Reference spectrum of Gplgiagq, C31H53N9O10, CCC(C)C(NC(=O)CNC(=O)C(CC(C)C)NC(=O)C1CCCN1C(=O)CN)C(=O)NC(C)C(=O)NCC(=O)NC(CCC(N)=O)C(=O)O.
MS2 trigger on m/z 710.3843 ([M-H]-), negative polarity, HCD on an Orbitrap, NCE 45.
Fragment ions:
mz	Rel. Int.	Ion
127.051	0.55	C5H7N2O2-
140.083	0.26	C6H10N3O-
145.062	1.00	C5H9N2O3-
151.088	0.39	C8H11N2O-
158.093	0.27	C6H12N3O2-
184.073	0.39	C7H10N3O3-
186.125	0.52	C8H16N3O2-
211.120	0.34	C9H15N4O2-
226.156	0.50	C11H20N3O2-
229.130	0.67	C9H17N4O3-
281.198	0.37	C14H25N4O2-
283.177	0.86
342.213	0.63
396.260	0.28
399.235	0.35
453.282	0.39
